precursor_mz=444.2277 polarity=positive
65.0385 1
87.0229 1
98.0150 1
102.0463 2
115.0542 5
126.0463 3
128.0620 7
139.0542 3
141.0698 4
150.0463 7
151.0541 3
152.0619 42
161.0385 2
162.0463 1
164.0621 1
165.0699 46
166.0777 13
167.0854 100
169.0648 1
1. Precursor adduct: [M+H]+
2. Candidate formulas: C27H29N3O3 (-1.1 ppm), C21H30N7O2P (+1.3 ppm), C13H31F5N7O2P (+1.6 ppm), C16H32ClF2N7O3 (-4.3 ppm), C20H34N3O6P (+4.3 ppm); 57 CHNOPSFCl formulas within 5 ppm
3. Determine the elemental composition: C27H29N3O3
4. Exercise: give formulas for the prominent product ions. 167.0854 C13H11+; 166.0777 C13H10+; 165.0699 C13H9+
5. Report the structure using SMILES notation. CCOc1ccc(N2CC(CNC(=O)NC(c3ccccc3)c3ccccc3)CC2=O)cc1
6. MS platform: Orbitrap ID-X, MSn scans merged into one pseudo-MS2
7. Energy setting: merged NCE 15/20/40/60
